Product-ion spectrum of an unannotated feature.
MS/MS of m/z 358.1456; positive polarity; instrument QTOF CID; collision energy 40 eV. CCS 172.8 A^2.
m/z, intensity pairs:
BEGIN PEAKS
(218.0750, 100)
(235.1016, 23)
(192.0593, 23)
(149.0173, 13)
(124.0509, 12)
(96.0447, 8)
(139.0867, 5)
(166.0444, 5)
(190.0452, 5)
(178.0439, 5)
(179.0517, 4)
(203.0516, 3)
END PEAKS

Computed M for [M+H]+: 358.1456 - 1.0073 = 357.1383
Taking C16H19N7OS from the 70 candidates at 10 ppm (+3.2 ppm error, RDBE 11).
Observed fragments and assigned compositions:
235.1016 C11H15N4S+, loss of C5H5N3O
218.0750 C11H12N3S+, loss of C5H8N4O
192.0593 C9H10N3S+, loss of C7H10N4O
166.0444 C7H8N3S+, loss of C9H12N4O
149.0173 C7H5N2S+, loss of C9H15N5O
124.0509 C5H6N3O+, loss of C11H14N4S
96.0447 C5H6NO+, loss of C11H14N6S
Substructure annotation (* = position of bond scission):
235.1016 *N1CCN(c2ncnc3sc(C)cc23)CC1
218.0750 *CCN(CC*)c1ncnc2sc(C)cc12
166.0444 *N(*)c1ncnc2sc(C)cc12
149.0173 *c1ncnc2sc(C)cc12
Structure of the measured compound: 2-(1-methyl-1H-1,2,3-triazol-5-yl)-1-(4-{6-methylthieno[2,3-d]pyrimidin-4-yl}piperazin-1-yl)ethan-1-one, C16H19N7OS, Cc1cc2c(N3CCN(C(=O)Cc4cnnn4C)CC3)ncnc2s1.
